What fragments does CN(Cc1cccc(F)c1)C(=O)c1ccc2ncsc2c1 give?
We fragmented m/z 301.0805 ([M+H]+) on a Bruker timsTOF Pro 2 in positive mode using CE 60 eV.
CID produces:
moz <- c(83.029, 89.039, 109.045, 134.006, 160.009)
relInt <- c(35, 4, 100, 13, 3)
